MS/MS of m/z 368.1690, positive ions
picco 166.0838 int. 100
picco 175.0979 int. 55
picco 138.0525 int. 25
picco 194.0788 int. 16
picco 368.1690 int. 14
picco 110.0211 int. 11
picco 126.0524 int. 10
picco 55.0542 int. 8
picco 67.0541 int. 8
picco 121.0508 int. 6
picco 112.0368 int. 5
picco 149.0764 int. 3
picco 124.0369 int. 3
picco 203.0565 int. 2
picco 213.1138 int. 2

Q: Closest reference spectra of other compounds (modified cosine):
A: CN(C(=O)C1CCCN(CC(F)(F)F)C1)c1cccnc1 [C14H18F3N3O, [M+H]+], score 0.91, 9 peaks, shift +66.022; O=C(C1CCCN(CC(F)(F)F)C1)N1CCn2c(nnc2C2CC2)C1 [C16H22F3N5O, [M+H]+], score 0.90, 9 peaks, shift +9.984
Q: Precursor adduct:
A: [M+H]+
Q: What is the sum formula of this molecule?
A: C17H20F3N5O
Q: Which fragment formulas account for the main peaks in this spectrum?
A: 175.0979 C9H11N4+; 166.0838 C7H11F3N+; 138.0525 C5H7F3N+
Q: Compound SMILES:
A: Cn1cnc(-c2cccc(NC(=O)C3CCCN(CC(F)(F)F)C3)c2)n1
Q: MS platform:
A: Orbitrap ID-X
Q: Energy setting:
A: merged NCE 20/30/60
